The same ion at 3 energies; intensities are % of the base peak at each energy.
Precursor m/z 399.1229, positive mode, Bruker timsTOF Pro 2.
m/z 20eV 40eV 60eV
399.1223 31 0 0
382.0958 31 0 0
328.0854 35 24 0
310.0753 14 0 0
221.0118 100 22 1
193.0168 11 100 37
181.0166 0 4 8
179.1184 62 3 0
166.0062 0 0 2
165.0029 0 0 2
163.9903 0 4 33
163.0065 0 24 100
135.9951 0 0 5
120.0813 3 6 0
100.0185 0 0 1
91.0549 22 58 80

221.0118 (C10H6ClN2O2+) dominates at low energy and 163.0065 (C8H4ClN2+) at high energy.
- What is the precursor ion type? [M+H]+
- Formula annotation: C20H19ClN4O3
- Please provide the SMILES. NC(=O)CCN(Cc1ccccc1)C(=O)Cn1cnc2cc(Cl)ccc2c1=O
